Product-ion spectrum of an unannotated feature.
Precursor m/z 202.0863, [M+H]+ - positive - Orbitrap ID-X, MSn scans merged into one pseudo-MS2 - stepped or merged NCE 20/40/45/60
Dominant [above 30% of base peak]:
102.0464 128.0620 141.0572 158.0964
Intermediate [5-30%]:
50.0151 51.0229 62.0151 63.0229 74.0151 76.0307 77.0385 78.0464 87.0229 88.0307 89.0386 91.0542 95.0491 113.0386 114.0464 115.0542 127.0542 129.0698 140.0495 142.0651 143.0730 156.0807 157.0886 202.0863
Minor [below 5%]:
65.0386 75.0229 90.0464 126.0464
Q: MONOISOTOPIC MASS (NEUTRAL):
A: 201.0790
Q: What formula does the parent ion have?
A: C12H12NO2+
Q: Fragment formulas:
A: 158.0964 C11H12N+; 156.0807 C11H10N+; 141.0572 C10H7N+
Q: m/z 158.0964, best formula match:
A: C11H12N+
Q: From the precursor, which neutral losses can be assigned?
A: CO2 (carbon dioxide) to 158.0964, CH2O2 (formic acid (or H2O + CO)) to 156.0807
Q: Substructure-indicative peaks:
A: 77.0385 = phenyl
Q: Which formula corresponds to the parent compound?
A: C12H11NO2
Q: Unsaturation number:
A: 8
Q: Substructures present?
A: carboxylic acid, benzene ring, pyridine
Q: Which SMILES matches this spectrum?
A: Cc1ccc2cc(C(=O)O)c(C)nc2c1
Q: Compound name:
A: 2,7-Dimethylquinoline-3-carboxylic acid
